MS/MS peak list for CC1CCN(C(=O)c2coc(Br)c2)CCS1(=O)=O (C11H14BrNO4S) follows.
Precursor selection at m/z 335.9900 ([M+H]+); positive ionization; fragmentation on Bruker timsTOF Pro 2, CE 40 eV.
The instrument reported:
172.9232:100 | 144.9280:13 | 116.9340:10
